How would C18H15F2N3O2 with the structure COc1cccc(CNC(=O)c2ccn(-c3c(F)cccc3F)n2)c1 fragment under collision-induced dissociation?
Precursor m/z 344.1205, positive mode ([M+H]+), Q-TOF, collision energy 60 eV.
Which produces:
     Mass    height
  65.0390         9
  77.0387        30
  78.0464        24
  91.0544       100
 106.0416        13
 113.0196         3
 121.0651        71
 139.0229         5
 152.0308         4
 179.0412         4
 207.0366         4
